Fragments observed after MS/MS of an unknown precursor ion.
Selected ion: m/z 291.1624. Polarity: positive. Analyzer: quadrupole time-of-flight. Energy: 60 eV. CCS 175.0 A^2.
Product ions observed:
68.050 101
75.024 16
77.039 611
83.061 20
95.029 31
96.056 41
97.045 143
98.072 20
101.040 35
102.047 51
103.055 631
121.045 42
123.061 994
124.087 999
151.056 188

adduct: [M+H]+
neutral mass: 290.1543
formula: C15H19FN4O
smiles: Cc1cc(C(=O)NCCc2nnc(C)n2C)cc(C)c1F
